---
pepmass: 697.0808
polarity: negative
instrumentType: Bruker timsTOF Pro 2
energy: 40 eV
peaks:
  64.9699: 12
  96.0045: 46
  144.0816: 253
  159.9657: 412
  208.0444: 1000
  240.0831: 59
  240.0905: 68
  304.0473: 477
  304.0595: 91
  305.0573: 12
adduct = [2M-H]-
neutral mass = 349.0442
formula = C16H15NO4S2
fragments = 304.0473 C15H14NO2S2-; 208.0444 C10H10NO2S-; 159.9657 C5H4O2S2-; 144.0816 C10H10N-; 96.0045 C5H4S-
smiles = O=C(O)Cc1ccc(S(=O)(=O)N2CC3(CC3)c3ccccc32)s1
name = 2-[5-({1',2'-dihydrospiro[cyclopropane-1,3'-indol]-1'-yl}sulfonyl)thiophen-2-yl]acetic acid
